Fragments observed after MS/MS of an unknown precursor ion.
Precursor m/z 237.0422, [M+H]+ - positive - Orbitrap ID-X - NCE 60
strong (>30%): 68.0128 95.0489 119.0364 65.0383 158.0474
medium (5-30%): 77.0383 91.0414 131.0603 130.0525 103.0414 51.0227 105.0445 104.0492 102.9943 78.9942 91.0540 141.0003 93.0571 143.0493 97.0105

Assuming [M+H]+, subtracting the adduct gives 237.0422 - 1.0073 = 236.0349 Da for the neutral.
Taking C11H9ClN2O2 from the 11 candidates at 5 ppm (-1.4 ppm error, RDBE 8).
Subformula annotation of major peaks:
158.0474 C9H6N2O+, loss of C2H4ClO
77.0383 C6H5+, loss of C5H5ClN2O2; phenyl
Structural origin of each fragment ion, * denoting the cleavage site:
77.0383 *c1ccccc1
ID: COc1cc(Cl)nn(-c2ccccc2)c1=O  FORMULA: C11H9ClN2O2
Any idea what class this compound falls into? Organoheterocyclic compounds > Diazines > Pyridazines and derivatives
